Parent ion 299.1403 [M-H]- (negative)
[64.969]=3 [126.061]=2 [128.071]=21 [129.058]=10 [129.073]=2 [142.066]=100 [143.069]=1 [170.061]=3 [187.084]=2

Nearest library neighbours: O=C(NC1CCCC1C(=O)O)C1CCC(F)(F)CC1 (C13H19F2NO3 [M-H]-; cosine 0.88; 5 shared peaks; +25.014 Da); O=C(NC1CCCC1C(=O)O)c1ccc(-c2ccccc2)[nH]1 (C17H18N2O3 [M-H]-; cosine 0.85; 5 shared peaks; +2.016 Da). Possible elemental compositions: C17H20N2O3 (+0.6 ppm), C14H27ClF2S (-4.8 ppm), C11H25ClN2O5 (+7.9 ppm); 33 CHNOPSFCl formulas within 10 ppm. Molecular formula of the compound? C17H20N2O3. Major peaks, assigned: 170.061 C11H8NO-, 142.066 C10H8N-, 129.058 C9H7N-, 128.071 C6H10NO2-. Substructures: carboxylic acid; amide; benzene ring; indole; pyrrolidine. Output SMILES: N1(C(=O)CCc2ccc3[nH]ccc3c2)CCC(C)(C(=O)O)C1. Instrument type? Bruker timsTOF Pro 2. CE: 60 eV. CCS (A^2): 165.1.
